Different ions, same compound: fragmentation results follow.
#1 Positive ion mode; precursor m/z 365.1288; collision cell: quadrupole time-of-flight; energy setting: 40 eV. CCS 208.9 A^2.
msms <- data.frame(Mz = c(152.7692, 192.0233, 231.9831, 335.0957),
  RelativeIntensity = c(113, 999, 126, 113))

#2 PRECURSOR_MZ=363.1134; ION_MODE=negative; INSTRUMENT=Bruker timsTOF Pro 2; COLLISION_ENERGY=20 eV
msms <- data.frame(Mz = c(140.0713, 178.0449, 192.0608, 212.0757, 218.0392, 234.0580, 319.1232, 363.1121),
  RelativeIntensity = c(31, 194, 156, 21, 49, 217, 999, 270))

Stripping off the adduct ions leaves 364.1215 from 365.1288 as [M+H]+; 364.1207 from 363.1134 as [M-H]-.
{"formula": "C16H20N4O4S", "fragments": "from the [M-H]- precursor, 319.1232 C15H19N4O2S-, 218.0392 C10H8N3OS-, 178.0449 C8H8N3S-, 140.0713 C7H10NO2-", "smiles": "Cc1nc(-c2cnn(C)c2)sc1C(=O)N(CC(=O)O)C1CCOCC1"}
